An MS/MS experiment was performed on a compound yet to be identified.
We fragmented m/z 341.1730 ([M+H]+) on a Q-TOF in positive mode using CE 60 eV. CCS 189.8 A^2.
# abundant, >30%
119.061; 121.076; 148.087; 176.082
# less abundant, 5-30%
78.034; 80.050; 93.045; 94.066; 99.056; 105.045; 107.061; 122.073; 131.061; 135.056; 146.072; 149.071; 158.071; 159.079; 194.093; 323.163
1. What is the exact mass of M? 340.1648
2. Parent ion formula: C17H21N6O2+
3. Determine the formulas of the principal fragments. 176.082 C9H10N3O+; 148.087 C8H10N3+; 121.076 C7H9N2+; 119.061 C7H7N2+; 99.056 C4H7N2O+
4. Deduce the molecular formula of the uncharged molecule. C17H20N6O2
5. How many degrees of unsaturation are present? 11
6. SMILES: O=C1CN(c2ccnc(C(=O)Nc3cc4n(n3)CCCC4)c2)CCN1
